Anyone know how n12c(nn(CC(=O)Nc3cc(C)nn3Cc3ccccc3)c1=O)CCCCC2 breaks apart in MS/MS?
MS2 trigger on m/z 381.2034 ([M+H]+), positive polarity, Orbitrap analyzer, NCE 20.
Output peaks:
<peaks>
(91.0541 7%)
(113.1073 5%)
(166.0974 77%)
(188.1182 16%)
(194.0924 9%)
(200.1179 7%)
(322.1154 4%)
(381.2026 100%)
</peaks>
